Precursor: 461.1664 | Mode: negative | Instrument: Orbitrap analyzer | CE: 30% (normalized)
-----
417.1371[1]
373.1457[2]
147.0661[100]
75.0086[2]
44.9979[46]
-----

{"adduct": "[M+HCOO]-", "formula": "C19H28O10", "class": "Organic oxygen compounds > Organooxygen compounds > Carbohydrates and carbohydrate conjugates", "groups": "ester, alcohol, glycoside, benzene ring", "smiles": "C(OC(=O)C(O)C(C)(O)CC)c1ccc(OC2OC(CO)C(O)C(O)C2O)cc1"}
